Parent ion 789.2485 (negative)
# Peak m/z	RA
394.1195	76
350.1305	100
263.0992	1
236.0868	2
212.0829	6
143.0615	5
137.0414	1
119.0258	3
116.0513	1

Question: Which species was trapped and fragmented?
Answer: [2M-H]-
Question: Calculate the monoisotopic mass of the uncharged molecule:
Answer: 395.1281
Question: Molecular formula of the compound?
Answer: C21H18FN3O4
Question: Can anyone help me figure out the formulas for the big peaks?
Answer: 350.1305 C20H17FN3O2-, 212.0829 C12H10N3O-, 143.0615 C9H7N2-
Question: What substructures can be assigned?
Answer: carboxylic acid, amide, benzene ring, morpholine, pyrazole, aryl fluoride
Question: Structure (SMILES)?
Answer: O=C(O)c1cc(C(=O)N2CCOC(c3ccccc3F)C2)n(-c2ccccc2)n1
Question: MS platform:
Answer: Bruker timsTOF Pro 2
Question: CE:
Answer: 20/40/60 eV combined
Question: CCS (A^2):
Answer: 262.7
